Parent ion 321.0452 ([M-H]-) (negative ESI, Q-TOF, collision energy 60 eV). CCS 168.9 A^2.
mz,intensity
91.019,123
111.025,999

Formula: C15H12ClFN2O3
Fragments: 111.025 C6H4FO-; 91.019 C6H3O-
Smiles: NC(=O)c1c(Cl)cccc1NC(=O)COc1ccccc1F
Name: 2-chloro-6-[2-(2-fluorophenoxy)acetamido]benzamide
